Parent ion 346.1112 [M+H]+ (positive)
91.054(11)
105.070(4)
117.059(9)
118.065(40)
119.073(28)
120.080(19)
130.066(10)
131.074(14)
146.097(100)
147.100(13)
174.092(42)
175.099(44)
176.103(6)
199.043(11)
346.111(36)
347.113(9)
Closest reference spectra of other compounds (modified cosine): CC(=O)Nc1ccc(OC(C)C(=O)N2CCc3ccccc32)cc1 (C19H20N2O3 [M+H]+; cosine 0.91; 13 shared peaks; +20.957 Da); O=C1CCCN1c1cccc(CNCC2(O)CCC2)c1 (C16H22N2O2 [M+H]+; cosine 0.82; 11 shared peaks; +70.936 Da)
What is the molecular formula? C18H19NO4S
Which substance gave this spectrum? 1-(2,3-dihydro-1H-indol-1-yl)-2-(4-methanesulfonylphenoxy)propan-1-one
Structure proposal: c1cc(OC(C)C(=O)N2CCc3ccccc32)ccc1S(C)(=O)=O
Instrument: Bruker timsTOF Pro 2
Collision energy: stepped 20/40/60 eV
CCS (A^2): 187.6
